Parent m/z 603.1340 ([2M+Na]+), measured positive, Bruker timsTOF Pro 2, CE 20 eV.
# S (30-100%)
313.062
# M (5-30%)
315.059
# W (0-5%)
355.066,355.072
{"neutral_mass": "290.0725", "formula": "C14H14N2O3S", "precursor_ion": "C28H28N4NaO6S2+", "fragments": "313.062 C14H14N2NaO3S+"}
